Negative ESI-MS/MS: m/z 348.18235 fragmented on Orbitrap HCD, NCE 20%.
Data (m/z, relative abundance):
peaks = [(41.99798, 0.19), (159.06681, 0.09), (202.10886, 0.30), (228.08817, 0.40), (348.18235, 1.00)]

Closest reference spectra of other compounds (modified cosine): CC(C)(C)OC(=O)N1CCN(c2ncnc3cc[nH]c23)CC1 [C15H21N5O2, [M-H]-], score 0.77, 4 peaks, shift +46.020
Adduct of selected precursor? [M-H]-
Possible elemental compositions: C20H23N5O (-1.8 ppm), C19H27NO5 (+2.0 ppm), C14H28ClF4N3 (-3.3 ppm), C17H32FNOS2 (-3.7 ppm); 14 CHNOPSFCl formulas within 5 ppm
Assigned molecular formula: C20H23N5O
Assign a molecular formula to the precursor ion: C20H22N5O-
Exercise: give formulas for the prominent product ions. 228.08817 C11H10N5O-, 202.10886 C10H12N5-, 159.06681 C8H7N4-, 41.99798 CNO-
Signature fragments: 41.99798 = cyanate
Putative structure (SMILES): CCC(C(=O)NCCNc1ccc(-n2cccc2)nn1)c1ccccc1
